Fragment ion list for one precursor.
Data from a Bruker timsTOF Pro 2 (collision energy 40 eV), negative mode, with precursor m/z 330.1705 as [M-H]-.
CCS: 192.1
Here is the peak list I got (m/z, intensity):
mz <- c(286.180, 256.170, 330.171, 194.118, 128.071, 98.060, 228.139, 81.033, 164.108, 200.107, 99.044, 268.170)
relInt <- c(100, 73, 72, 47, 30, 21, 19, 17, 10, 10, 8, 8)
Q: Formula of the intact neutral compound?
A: C19H25NO4
Q: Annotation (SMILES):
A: c1ccc(C)cc1C1(NC(=O)C2CC(C)C(C(=O)O)O2)CCCC1
